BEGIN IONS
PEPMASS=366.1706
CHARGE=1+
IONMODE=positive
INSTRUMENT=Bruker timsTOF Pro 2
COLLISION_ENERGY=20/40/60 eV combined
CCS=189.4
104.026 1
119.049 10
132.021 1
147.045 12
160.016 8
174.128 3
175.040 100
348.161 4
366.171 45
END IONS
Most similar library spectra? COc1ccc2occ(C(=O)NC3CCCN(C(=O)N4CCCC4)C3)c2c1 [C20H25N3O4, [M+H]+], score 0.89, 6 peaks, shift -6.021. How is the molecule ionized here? [M+H]+. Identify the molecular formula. C22H23NO4. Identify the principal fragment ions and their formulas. 348.161 C22H22NO3+; 175.040 C10H7O3+; 174.128 C12H16N+; 147.045 C9H7O2+; 119.049 C8H7O+. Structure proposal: COc1ccc2occ(C(=O)N3CCC(c4ccccc4)C(CO)C3)c2c1.
